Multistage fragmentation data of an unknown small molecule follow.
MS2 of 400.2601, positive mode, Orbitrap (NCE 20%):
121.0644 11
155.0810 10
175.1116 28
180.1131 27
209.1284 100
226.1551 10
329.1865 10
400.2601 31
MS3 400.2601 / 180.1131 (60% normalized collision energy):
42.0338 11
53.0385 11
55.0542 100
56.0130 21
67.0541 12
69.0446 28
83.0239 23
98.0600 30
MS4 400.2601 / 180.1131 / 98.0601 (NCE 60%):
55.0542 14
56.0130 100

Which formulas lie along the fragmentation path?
C23H34N3O3+, minus C14H20O2 gives C9H14N3O+, minus C4H6N2 gives C5H8NO+
Adduct	[M+H]+
Formula	C23H33N3O3
Smiles	COc1cccc(CC(NC(=O)C2CCCN(C(=O)N3CCCC3)C2)C2CC2)c1
